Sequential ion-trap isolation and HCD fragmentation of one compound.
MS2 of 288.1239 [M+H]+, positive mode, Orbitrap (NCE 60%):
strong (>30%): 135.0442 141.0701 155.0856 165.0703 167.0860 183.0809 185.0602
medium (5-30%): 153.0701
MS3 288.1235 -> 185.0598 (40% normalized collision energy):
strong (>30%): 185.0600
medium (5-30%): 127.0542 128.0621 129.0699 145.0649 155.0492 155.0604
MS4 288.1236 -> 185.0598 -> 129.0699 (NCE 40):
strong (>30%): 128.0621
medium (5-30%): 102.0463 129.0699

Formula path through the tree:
C16H18NO4+ -(C4H9NO2)-> C12H9O2+ -(C2O2)-> C10H9+
Formula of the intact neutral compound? C16H17NO4. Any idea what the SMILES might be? OC1C=C2C3CN(Cc4cc5c(cc43)OCO5)C2CC1O. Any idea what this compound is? Hippagine.
